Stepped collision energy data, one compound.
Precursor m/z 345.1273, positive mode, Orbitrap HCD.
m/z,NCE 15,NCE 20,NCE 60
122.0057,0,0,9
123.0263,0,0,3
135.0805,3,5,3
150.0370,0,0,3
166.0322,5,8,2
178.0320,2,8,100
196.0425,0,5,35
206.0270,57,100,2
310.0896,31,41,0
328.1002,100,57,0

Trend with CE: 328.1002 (C18H18NO3S+) dominant early, 178.0320 (C9H8NOS+) dominant late.
Adduct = [M+H]+
Fragments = 328.1002 C18H18NO3S+, 310.0896 C18H16NO2S+, 206.0270 C10H8NO2S+, 196.0425 C9H10NO2S+, 178.0320 C9H8NOS+
Formula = C18H20N2O3S
Smiles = c1(C(N)=O)c(NC(=O)COc2cc(C)cc(C)c2)sc2c1CCC2
Name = 2-{[(3,5-dimethylphenoxy)acetyl]amino}-5,6-dihydro-4H-cyclopenta[b]thiophene-3-carboxamide
